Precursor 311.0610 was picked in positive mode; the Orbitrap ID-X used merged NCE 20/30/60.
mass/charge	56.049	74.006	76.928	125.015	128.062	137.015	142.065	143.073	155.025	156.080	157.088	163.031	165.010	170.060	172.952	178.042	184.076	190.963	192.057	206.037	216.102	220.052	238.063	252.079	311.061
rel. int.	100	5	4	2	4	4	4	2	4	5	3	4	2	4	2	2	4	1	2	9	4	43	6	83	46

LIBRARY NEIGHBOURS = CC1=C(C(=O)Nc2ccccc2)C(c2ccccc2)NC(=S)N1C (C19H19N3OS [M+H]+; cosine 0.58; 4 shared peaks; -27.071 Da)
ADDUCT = [M+H]+
FORMULA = C14H15ClN2O2S
PRECURSOR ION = C14H16ClN2O2S+
SMILES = COC(=O)C1=C(C)N(C)C(=S)NC1c1ccccc1Cl
